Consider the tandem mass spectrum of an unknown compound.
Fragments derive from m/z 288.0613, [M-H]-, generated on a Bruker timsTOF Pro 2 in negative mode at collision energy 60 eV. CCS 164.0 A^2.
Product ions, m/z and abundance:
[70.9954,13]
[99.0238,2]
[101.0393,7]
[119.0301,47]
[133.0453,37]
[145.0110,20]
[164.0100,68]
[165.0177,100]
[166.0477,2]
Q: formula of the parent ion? C14H11FN3OS-. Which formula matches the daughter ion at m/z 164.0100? C9H5FS-. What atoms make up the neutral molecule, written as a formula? C14H12FN3OS. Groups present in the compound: amide; benzene ring; thiophene; imidazole; aryl fluoride. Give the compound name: 4-fluoro-N-[(1H-imidazol-2-yl)methyl]-3-methyl-1-benzothiophene-2-carboxamide. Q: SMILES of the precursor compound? Cc1c(C(=O)NCc2ncc[nH]2)sc2cccc(F)c12.
